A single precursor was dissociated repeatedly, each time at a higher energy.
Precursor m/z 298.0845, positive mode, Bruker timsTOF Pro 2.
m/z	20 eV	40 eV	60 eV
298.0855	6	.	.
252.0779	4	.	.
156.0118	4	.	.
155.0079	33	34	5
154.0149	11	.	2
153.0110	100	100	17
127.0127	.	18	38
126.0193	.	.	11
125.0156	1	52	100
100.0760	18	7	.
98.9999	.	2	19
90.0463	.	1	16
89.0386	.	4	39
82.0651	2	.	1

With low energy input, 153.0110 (C8H6ClO+) is the prominent product ion; with high energy input, 125.0156 (C7H6Cl+) is.
ADDUCT: [M+H]+
FRAGMENTS: 153.0110 C8H6ClO+; 125.0156 C7H6Cl+; 100.0760 C5H10NO+; 90.0463 C7H6+; 89.0386 C7H5+
FORMULA: C14H16ClNO4
SMILES: Cc1cc(C(=O)NC2(C(=O)O)CCOCC2)ccc1Cl
